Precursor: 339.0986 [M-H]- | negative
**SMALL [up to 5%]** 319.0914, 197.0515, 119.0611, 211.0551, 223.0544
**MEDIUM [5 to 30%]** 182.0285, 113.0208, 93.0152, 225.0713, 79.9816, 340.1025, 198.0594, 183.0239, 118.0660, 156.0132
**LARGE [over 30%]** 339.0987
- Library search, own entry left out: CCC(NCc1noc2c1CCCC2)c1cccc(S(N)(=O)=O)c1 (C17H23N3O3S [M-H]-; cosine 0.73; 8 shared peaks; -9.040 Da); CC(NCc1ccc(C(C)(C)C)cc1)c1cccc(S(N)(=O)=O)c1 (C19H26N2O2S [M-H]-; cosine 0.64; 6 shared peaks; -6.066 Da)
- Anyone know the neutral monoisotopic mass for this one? 340.1057
- Candidate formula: C16H18F2N2O2S
- What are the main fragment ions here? 319.0914 C16H16FN2O2S-; 198.0594 C9H12NO2S-; 182.0285 C8H8NO2S-; 156.0132 C6H6NO2S-; 113.0208 C6H3F2-; 79.9816 H2NO2S-
- Can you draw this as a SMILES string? CCC(NCc1cc(F)ccc1F)c1cccc(S(N)(=O)=O)c1
- MS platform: Bruker timsTOF Pro 2
- Energy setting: stepped 20/40/60 eV
- Collision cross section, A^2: 180.9
